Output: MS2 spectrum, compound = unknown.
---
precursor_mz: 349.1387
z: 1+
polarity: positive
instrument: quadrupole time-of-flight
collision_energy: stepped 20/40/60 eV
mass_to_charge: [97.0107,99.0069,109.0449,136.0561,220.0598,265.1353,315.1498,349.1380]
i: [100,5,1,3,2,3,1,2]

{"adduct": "[M+H]+", "formula": "C18H21FN2O2S", "smiles": "C(=O)(CN(Cc1cccs1)c1ccc(F)cc1)NC1CCOCC1"}
